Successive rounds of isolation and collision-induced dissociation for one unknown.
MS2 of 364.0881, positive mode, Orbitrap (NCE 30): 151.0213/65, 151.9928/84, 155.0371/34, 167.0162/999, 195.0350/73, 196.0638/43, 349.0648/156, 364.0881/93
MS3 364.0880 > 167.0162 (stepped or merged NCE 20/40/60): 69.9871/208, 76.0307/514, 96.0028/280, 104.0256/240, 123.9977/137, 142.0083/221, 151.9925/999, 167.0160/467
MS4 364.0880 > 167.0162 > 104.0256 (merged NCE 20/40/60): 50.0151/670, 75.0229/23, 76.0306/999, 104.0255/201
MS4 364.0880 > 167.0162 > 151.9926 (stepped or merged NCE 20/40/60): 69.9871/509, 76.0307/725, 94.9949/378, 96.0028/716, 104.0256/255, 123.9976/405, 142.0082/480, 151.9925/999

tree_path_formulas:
C17H19ClN3O2S+ -(C9H12ClN3)-> C8H7O2S+ -(CH3OS)-> C7H4O+
C17H19ClN3O2S+ -(C9H12ClN3)-> C8H7O2S+ -(CH3)-> C7H4O2S+
1. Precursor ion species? [M+H]+
2. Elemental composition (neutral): C17H18ClN3O2S
3. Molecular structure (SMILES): C[S+]([O-])c1cccc(C(=O)N2CCN(c3ccc(Cl)cn3)CC2)c1
